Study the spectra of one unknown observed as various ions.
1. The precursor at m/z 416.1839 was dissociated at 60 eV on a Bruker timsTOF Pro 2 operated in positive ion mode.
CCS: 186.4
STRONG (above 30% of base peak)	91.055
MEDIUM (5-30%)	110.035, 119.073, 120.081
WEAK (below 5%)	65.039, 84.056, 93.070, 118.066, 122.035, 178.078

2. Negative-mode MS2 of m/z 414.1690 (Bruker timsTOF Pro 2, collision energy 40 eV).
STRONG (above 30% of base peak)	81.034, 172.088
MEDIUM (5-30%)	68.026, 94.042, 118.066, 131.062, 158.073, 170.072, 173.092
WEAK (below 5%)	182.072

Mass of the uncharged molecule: 415.1766 from 416.1839 as [M+H]+; 415.1763 from 414.1690 as [M-H]-.
1. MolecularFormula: C22H21N7O2
2. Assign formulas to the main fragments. from the [M+H]+ precursor, 120.081 C8H10N+; 119.073 C8H9N+; 110.035 C4H4N3O+; 93.070 C7H9+; 91.055 C7H7+
3. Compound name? N-(1-benzyl-1H-pyrazol-5-yl)-N'-({4-[(1H-1,2,4-triazol-1-yl)methyl]phenyl}methyl)ethanediamide
4. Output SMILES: O=C(NCc1ccc(Cn2cncn2)cc1)C(=O)Nc1ccnn1Cc1ccccc1
